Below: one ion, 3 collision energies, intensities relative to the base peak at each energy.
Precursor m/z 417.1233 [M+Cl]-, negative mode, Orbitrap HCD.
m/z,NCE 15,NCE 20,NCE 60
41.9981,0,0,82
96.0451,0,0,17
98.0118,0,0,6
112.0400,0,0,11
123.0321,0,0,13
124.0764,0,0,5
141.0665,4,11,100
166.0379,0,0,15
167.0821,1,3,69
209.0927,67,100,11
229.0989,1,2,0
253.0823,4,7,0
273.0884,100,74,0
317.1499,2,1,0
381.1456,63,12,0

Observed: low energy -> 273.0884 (C14H13N2O4-) base peak; high energy -> 141.0665 (C6H9N2O2-) base peak.
Q: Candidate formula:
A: C18H23FN2O6
Q: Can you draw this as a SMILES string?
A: CC(C)C(NC(=O)OCc1ccccc1)C(=O)NC(CC(=O)O)C(=O)CF
